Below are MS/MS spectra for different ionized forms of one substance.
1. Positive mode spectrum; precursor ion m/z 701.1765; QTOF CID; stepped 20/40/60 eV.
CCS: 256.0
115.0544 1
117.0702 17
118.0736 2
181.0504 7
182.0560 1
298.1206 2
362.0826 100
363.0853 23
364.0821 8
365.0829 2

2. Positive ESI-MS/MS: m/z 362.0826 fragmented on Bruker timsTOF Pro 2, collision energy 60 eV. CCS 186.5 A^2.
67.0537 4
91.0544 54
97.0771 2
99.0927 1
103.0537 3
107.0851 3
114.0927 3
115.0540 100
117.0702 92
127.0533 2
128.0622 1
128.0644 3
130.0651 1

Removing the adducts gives 339.0936 from 701.1765 as [2M+Na]+, 339.0934 from 362.0826 as [M+Na]+.
- Formula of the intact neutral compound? C19H17NO3S
- Which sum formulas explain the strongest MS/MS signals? from the [2M+Na]+ precursor, 362.0826 C19H17NNaO3S+; 117.0702 C9H9+
- In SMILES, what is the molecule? O=S(=O)(CC=Cc1ccccc1)Cc1coc(-c2ccccc2)n1
